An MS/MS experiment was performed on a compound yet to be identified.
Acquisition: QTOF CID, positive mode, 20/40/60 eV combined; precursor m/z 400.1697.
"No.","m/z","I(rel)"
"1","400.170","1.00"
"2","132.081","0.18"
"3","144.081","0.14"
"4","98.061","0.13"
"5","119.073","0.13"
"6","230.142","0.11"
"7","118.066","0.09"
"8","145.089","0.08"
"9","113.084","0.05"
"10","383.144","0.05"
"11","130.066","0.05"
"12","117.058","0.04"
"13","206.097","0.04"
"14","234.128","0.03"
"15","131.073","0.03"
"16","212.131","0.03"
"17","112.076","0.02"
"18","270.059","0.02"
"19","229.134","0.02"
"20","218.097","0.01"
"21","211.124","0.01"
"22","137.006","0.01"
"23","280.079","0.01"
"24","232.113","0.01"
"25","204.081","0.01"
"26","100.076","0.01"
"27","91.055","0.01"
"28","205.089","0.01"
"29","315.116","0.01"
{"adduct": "[M+H]+", "formula": "C21H25N3O3S", "smiles": "NS(=O)(=O)c1ccccc1CN1CC(CCN2CCCC2=O)c2ccccc21", "name": "2-({3-[2-(2-oxopyrrolidin-1-yl)ethyl]-2,3-dihydro-1H-indol-1-yl}methyl)benzene-1-sulfonamide"}
